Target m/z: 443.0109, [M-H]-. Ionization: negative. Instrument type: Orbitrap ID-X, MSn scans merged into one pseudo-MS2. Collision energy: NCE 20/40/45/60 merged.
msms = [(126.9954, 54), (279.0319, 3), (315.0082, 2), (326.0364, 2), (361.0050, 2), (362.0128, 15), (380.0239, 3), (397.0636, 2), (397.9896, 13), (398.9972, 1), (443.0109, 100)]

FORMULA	C22H15Cl3N2O2
NAME	ZT-1a
SMILES	c1cc(C(C#N)c2cc(C)c(NC(=O)c3cc(Cl)ccc3O)cc2Cl)ccc1Cl
